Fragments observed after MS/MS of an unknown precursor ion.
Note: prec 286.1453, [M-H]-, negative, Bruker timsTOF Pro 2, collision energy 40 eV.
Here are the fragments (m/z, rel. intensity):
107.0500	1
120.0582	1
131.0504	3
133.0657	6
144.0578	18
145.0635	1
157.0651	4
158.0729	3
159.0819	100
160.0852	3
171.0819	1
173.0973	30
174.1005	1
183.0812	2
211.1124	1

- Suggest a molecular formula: C17H21NO3
- Propose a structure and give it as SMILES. Cc1c(CN(C)C(C(=O)O)C2CC2)oc2c(C)cccc12
